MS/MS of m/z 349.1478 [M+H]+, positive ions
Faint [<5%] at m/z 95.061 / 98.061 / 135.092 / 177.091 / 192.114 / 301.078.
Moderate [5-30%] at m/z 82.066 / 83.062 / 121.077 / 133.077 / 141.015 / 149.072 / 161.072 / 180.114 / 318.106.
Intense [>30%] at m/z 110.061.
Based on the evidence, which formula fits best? C17H18F2N4O2. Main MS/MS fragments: 318.106 C16H14F2N3O2+, 141.015 C7H3F2O+, 83.062 C4H7N2+. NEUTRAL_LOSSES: CH5N (methylamine) to 318.106. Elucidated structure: CN1C(=O)CC(CNC(=O)c2cccc(F)c2F)C1c1nccn1C. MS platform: Bruker timsTOF Pro 2. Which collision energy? 40 eV. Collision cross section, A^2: 179.9.
